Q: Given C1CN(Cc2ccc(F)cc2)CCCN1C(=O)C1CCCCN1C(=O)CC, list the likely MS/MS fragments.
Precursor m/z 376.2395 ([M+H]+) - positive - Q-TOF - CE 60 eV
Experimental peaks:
84.081;1.00
140.107;0.06
Collision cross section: 186.0
